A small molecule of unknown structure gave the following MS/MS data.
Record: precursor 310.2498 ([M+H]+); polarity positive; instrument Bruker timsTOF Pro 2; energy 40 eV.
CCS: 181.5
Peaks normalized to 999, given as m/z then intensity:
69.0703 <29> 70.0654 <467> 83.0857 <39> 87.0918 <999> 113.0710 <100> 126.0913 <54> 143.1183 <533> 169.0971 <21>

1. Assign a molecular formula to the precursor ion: C17H32N3O2+
2. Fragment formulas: 143.1183 C7H15N2O+, 126.0913 C7H12NO+, 113.0710 C5H9N2O+, 87.0918 C4H11N2+, 70.0654 C4H8N+
3. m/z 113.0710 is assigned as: C5H9N2O+
4. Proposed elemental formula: C17H31N3O2
5. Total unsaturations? 4
6. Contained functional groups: amide, urea, pyrrolidine
7. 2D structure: CCC(=O)N1CCC(NC(=O)NC(C)CC2CCCCC2)C1
